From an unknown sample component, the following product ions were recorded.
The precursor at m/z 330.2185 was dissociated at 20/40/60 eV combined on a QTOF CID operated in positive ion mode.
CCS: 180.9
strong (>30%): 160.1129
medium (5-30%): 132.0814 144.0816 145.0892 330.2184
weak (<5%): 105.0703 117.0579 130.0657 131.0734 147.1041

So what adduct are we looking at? [M+H]+. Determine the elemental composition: C19H27N3O2. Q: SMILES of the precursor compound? C1CC(NC(C)=O)CN(C(=O)CN2CCCc3cc(C)ccc32)C1.
